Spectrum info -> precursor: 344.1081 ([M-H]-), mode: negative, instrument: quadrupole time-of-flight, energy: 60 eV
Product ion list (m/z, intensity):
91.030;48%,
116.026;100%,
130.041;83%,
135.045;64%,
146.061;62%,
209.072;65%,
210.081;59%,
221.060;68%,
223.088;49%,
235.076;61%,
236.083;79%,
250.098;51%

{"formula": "C17H19N3O3S", "smiles": "CCOc1cc(C)c(S(=O)(=O)Nc2ccc3cn[nH]c3c2)cc1C"}
